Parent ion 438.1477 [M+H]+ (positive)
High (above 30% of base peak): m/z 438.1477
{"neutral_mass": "437.1409", "formula": "C23H23N3O4S", "rdbe": "14", "instrument": "Orbitrap ID-X", "collision_energy": "NCE 20%"}
